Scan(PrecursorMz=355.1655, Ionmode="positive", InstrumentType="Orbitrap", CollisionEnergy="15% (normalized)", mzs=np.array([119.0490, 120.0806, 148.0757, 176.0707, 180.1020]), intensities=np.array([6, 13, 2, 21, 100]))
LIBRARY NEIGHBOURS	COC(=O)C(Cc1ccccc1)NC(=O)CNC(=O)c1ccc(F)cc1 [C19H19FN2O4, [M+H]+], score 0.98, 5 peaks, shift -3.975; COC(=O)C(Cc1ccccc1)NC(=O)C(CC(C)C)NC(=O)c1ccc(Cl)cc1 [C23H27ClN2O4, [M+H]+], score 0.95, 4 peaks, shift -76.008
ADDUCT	[M+H]+
CANDIDATE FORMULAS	C20H22N2O4 (+0.8 ppm), C8H22F4N8OS (+2.5 ppm), C13H19F5N6 (-2.6 ppm), C21H18N6 (-3.0 ppm), C23H21F3 (-3.7 ppm); 31 CHNOPSFCl formulas within 5 ppm
FORMULA	C20H22N2O4
FRAGMENTS	180.1020 C10H14NO2+; 176.0707 C10H10NO2+; 120.0806 C8H10N+
DIAGNOSTIC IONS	120.0806 = phenylalanine immonium
SMILES	COC(=O)C(Cc1ccccc1)NC(=O)CNC(=O)c1ccc(C)cc1
